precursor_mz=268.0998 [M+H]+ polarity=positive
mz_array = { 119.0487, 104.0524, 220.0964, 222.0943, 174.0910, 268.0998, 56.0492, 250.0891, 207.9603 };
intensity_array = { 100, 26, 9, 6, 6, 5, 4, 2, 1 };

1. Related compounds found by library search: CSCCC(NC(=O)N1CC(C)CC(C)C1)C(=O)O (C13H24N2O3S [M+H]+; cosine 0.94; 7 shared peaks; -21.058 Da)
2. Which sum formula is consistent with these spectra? C13H17NO3S
3. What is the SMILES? CSCCC(NC(=O)c1ccc(C)cc1)C(=O)O
4. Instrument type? Orbitrap ID-X
5. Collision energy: 15% (normalized)
